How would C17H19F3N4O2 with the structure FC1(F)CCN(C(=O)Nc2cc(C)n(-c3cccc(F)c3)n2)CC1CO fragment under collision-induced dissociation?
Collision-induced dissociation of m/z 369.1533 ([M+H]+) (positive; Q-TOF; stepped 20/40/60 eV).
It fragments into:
| m/z | rel. int. |
|---|---|
| 114.0719 | 13 |
| 148.0563 | 9 |
| 152.0887 | 17 |
| 192.0937 | 15 |
| 218.0730 | 100 |
| 369.1545 | 70 |
